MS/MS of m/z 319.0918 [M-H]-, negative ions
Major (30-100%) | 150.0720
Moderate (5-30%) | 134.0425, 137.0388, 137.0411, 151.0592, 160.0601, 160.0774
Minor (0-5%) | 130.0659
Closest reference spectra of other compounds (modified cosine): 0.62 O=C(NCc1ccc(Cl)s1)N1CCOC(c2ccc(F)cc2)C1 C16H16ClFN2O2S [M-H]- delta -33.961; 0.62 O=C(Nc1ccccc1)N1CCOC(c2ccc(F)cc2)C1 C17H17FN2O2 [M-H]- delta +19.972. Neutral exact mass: 320.0995. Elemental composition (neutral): C16H17FN2O2S. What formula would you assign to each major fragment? 150.0720 C9H9FN-, 137.0411 C8H6FO-, 134.0425 C8H5FN-, 130.0659 C9H8N-. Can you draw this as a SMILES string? O=C(NCc1cccs1)N1CCOC(c2cccc(F)c2)C1. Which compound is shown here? 2-(3-fluorophenyl)-N-[(thiophen-2-yl)methyl]morpholine-4-carboxamide. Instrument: Bruker timsTOF Pro 2. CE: 40 eV. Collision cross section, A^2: 176.2.
